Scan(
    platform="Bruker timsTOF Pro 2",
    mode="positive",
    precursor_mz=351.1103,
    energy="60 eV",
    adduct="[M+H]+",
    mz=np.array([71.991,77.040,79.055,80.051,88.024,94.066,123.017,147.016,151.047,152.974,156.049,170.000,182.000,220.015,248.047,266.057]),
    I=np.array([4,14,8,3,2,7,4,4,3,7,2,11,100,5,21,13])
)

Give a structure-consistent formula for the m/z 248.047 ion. C9H9F3N3S+. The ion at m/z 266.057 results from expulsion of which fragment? C4H7NO. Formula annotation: C13H17F3N4O2S. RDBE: 6. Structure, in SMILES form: O=C(NC1CC1)C(O)C1CCN(c2nnc(C(F)(F)F)s2)CC1.
